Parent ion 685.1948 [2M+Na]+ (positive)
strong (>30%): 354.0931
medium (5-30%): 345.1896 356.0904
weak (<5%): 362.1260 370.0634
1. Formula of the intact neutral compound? C13H21N3O3S2
2. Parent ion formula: C26H42N6NaO6S4+
3. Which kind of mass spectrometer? Bruker timsTOF Pro 2
4. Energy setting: 20 eV
5. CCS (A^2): 248.8
